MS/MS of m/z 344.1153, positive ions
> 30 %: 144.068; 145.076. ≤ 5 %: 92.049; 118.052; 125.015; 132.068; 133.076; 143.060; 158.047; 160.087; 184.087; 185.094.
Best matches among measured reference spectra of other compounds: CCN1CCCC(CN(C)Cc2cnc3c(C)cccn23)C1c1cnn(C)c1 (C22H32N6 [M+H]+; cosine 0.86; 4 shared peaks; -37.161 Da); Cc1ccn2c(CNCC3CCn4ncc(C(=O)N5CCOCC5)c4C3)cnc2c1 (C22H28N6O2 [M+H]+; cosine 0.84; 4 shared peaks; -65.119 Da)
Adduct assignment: [M+H]+
What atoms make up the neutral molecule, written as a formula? C18H18ClN3O2
What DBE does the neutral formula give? 11
Compound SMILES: Cc1cc(Cl)ccc1OCC(=O)NCCc1nc2ccccc2[nH]1
MS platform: Orbitrap ID-X
Collision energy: NCE 60%
